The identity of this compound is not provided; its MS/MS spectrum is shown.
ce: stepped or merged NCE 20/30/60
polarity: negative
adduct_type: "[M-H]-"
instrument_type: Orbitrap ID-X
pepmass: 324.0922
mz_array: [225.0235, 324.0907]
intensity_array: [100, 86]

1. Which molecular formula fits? C15H17ClFN3O2
2. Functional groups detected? amide, benzene ring, aryl fluoride, aryl chloride
3. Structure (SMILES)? CCCCNC(=O)Cc1noc(Cc2ccc(F)cc2Cl)n1
